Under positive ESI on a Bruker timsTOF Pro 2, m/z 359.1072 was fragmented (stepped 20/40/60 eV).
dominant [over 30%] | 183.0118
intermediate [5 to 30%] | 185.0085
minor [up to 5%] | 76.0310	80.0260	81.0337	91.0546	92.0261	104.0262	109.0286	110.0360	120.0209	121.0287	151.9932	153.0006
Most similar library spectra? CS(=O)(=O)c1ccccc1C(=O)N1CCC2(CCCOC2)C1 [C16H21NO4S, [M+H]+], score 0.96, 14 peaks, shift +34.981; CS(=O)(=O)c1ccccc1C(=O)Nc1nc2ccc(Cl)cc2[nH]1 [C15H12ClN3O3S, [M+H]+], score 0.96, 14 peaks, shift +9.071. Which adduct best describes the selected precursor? [M+H]+. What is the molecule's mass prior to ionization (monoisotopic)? 358.0987. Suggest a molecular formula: C18H18N2O4S. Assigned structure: CS(=O)(=O)c1ccccc1C(=O)Nc1cccc(OCCCC#N)c1.
